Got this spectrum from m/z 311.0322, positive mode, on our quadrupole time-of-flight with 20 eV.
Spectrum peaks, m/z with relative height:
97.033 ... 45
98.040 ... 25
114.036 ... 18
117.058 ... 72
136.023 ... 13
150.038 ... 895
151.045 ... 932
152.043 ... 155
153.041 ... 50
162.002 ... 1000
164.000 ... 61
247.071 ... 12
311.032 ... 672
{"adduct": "[M+H]+", "formula": "C13H11FN2O2S2", "smiles": "O=S(=O)(c1cncc(F)c1)N1CCSc2ccccc21"}
